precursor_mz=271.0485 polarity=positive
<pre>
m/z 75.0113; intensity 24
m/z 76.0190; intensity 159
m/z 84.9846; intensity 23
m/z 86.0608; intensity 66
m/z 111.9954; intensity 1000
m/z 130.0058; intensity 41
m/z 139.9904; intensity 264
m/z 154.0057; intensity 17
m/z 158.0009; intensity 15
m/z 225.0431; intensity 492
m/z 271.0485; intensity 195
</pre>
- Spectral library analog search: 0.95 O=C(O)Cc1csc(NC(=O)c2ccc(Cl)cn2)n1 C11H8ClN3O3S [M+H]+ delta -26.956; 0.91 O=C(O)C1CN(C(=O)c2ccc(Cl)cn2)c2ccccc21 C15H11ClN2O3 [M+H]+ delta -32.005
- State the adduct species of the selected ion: [M+H]+
- Candidate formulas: C11H11ClN2O4 (+1.8 ppm), C9H16ClFN2S2 (-5.6 ppm), C10H11F4O2P (-7.6 ppm), C11H14Cl2F2O (+8.3 ppm); 40 CHNOPSFCl formulas within 10 ppm
- Top-ranked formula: C11H11ClN2O4
- Translate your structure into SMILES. O=C(O)C1CN(C(=O)c2ccc(Cl)cn2)CCO1
- Best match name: 4-(5-chloropyridine-2-carbonyl)morpholine-2-carboxylic acid
- Which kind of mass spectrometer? Bruker timsTOF Pro 2
- CE: 20/40/60 eV combined
- Collision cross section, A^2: 153.7
